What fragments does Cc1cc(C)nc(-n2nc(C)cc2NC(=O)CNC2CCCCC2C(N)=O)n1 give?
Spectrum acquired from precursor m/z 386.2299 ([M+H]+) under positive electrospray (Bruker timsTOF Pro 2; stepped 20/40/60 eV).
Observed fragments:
m/z = 81.070 95.050 110.097 123.080 125.072 126.092 136.088 138.092 155.119 163.062 204.125 230.104 261.146 287.125 369.203 386.230
rel. int. = 0.15 0.03 0.13 0.11 0.04 0.03 0.03 0.17 0.09 0.03 1.00 0.04 0.03 0.04 0.13 0.72
ion = [C6H9+] [C6H7O+] [C7H12N+] [C8H11O+] [C6H9N2O+] [C7H12NO+] [C7H10N3+] [C8H12NO+] [C8H15N2O+] [C7H7N4O+] [C10H14N5+] [C11H12N5O+] [C12H17N6O+] - [C19H25N6O2+] [C19H28N7O2+]
CCS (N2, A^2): 192.3
